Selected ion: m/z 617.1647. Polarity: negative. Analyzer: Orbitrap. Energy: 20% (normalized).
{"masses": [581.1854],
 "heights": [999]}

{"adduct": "[M+Cl]-", "formula": "C27H34O14", "precursor_ion": "C27H34ClO14-", "fragments": "581.1854 C27H33O14-", "neutral_losses": "ClH (hydrogen chloride) to 581.1854", "class": "Flavonoid glycosides", "groups": "ketone; phenol; alcohol; glycoside; benzene ring", "smiles": "CC1OC(OC2C(Oc3cc(O)c(C(=O)CCc4ccc(O)cc4)c(O)c3)OC(CO)C(O)C2O)C(O)C(O)C1O", "name": "naringin dihydrochalcone"}
